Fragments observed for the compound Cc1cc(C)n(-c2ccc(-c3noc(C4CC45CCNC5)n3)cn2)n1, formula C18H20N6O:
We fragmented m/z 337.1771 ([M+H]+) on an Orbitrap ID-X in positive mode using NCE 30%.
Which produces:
55.018	121
68.049	113	C4H6N+
70.065	300	C4H8N+
96.081	38	C6H10N+
106.065	31
124.076	95
199.098	30	C11H11N4+
214.109	999	C11H12N5+
268.119	68	C14H14N5O+
308.151	23	C17H18N5O+
337.177	87	C18H21N6O+
